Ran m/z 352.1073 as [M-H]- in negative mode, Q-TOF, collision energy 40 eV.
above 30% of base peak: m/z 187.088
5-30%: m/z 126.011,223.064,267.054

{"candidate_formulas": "C15H20FN5S2 (+0.5 ppm), C16H20ClN3O4 (+1.0 ppm), C13H24Cl2F3NO2 (+2.7 ppm), C10H21F2NO10 (+3.5 ppm), C16H21Cl2N5 (-8.0 ppm); 82 CHNOPSFCl formulas within 10 ppm", "formula": "C16H20ClN3O4", "fragments": "267.054 C12H12ClN2O3-, 223.064 C11H12ClN2O-, 187.088 C11H11N2O-, 126.011 C6H5ClN-", "rdbe": "8", "smiles": "CC(C)NC(=O)N1CCCC1C(=O)Nc1ccc(Cl)c(C(=O)O)c1", "name": "2-chloro-5-[(2S)-1-[(propan-2-yl)carbamoyl]pyrrolidine-2-amido]benzoic acid"}
